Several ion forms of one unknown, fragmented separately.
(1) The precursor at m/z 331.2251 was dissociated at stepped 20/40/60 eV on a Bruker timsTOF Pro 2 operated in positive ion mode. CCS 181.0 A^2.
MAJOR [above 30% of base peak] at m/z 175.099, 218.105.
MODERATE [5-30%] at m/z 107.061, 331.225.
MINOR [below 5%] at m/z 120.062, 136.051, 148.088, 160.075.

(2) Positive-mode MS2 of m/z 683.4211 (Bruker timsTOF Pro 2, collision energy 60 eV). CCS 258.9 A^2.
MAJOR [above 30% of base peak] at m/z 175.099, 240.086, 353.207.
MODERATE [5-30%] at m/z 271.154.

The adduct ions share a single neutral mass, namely 330.2178 from 331.2251 as [M+H]+; 330.2159 from 683.4211 as [2M+Na]+.
Based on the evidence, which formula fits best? C17H26N6O. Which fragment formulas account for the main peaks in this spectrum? from the [M+H]+ precursor, 218.105 C10H12N5O+, 175.099 C9H11N4+, 136.051 C6H6N3O+, 107.061 C6H7N2+. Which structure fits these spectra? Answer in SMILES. CC1(C)CCCN(C(=O)NC(c2nccn2C)c2nccn2C)C1.
